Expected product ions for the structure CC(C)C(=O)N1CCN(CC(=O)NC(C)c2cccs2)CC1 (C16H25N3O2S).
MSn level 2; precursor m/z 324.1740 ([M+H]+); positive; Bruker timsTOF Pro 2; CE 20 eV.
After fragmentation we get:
peak	m/z	Relative intensity %	Annotation
1	99.0925	6	C5H11N2+
2	111.0270	100	C6H7S+
3	113.0230	4
4	126.1034	2	C6H12N3+
5	144.1139	18	C6H14N3O+
6	169.1344	13	C9H17N2O+
7	214.1554	32	C10H20N3O2+
8	254.1329	14	C12H20N3OS+
9	324.1743	27	C16H26N3O2S+
